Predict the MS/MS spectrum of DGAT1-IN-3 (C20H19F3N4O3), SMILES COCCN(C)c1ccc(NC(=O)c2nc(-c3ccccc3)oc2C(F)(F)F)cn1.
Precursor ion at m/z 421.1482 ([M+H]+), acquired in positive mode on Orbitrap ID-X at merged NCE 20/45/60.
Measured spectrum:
135.0552	2	C7H7N2O+
148.0506	3	C7H6N3O+
151.0867	4	C8H11N2O+
176.0820	100	C9H10N3O+
208.1085	3	C10H14N3O2+
214.0478	6	C10H7F3NO+
389.1221	2	C19H16F3N4O2+
421.1484	17	C20H20F3N4O3+
